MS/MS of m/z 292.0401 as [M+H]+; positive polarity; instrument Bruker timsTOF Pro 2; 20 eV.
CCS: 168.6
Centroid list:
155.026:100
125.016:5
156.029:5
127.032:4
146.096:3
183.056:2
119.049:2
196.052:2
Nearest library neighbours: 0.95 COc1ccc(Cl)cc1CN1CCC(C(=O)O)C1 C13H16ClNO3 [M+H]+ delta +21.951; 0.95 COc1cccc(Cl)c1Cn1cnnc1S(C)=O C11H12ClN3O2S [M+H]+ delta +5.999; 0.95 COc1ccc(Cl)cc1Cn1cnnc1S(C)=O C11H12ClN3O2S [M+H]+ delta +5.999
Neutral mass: 291.0332
What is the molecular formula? C11H14ClNO4S
SMILES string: C(c1cc(Cl)ccc1OC)S(=O)(=O)C(C)C(N)=O
